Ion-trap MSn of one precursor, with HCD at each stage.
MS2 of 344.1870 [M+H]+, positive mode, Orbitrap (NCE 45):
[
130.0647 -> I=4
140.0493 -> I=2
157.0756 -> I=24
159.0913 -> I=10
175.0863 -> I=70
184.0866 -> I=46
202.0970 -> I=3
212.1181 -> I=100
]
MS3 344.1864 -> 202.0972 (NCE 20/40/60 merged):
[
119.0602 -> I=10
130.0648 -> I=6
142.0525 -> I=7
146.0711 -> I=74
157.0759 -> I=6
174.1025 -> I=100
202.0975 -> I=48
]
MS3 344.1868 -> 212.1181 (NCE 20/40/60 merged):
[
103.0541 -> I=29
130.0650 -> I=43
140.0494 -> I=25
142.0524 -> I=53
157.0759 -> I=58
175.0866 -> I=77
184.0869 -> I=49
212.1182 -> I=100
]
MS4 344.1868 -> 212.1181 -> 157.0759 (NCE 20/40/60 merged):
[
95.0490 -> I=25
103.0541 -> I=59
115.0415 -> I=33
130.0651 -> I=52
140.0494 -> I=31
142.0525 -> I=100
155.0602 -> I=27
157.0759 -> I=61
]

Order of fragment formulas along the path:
C21H22N5+ -(C8H8N2)-> C13H14N3+ -(C3H5N)-> C10H9N2+
{"formula": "C21H21N5", "smiles": "Cc1nc2ccccc2n1C1CN(c2nc3c(cc2C#N)CCCC3)C1"}
